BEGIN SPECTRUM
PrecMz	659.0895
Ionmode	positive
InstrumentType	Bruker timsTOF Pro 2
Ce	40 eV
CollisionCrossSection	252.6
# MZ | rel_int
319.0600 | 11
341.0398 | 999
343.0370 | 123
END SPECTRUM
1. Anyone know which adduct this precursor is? [2M+Na]+
2. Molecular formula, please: C15H14N2O2S2
